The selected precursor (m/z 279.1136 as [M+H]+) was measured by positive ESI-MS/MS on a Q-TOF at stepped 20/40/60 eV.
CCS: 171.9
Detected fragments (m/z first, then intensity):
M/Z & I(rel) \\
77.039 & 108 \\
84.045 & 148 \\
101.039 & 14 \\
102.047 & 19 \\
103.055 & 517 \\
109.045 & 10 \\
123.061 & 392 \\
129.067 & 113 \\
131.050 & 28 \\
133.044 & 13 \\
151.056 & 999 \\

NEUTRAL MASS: 278.1067
PRECURSOR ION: C14H16FN2O3+
FRAGMENTS: 151.056 C9H8FO+, 123.061 C8H8F+, 84.045 C4H6NO+
DIAGNOSTIC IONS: 77.039 = phenyl
FORMULA: C14H15FN2O3
GROUPS: amide, lactam, benzene ring, aryl fluoride
SMILES: c12cccc(F)c1OCCC2NC(=O)C1CCC(=O)N1
